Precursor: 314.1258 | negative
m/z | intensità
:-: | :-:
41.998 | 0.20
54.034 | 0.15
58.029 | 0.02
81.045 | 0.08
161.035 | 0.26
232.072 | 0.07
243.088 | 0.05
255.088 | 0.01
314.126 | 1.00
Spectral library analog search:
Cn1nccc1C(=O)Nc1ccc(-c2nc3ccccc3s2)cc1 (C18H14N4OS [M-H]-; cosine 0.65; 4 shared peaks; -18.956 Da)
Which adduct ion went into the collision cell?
[M-H]-
If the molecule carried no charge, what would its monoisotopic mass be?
315.1331
Formula:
C15H17N5O3
Which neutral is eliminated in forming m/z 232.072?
C4H6N2
Please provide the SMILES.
c1cnn(C)c1C(=O)Nc1ccc(C(=O)NCCC(N)=O)cc1
MS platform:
Orbitrap ID-X
CE:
stepped or merged NCE 20/45/60
